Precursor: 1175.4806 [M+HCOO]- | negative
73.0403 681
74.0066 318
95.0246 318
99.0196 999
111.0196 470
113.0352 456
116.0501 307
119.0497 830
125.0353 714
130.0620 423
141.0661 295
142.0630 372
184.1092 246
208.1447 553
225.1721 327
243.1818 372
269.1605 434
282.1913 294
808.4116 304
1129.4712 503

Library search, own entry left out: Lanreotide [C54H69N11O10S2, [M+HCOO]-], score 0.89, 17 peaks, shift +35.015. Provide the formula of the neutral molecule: C57H70N12O9S2. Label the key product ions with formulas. 1129.4712 C57H69N12O9S2-; 116.0501 C8H6N-. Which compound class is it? Organic acids and derivatives > Carboxylic acids and derivatives > Amino acids, peptides, and analogues. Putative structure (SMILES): c1(CC2NC(=O)C(NC(=O)C(N)Cc3ccccc3)CSSCC(C(=O)NC(Cc3c[nH]c4ccccc34)C(N)=O)NC(=O)C(C(C)C)NC(=O)C(CCCCN)NC(=O)C(Cc3c[nH]c4ccccc34)NC2=O)ccc(O)cc1. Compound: Vapreotide. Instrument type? Orbitrap ID-X. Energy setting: NCE 15/20/60 merged.
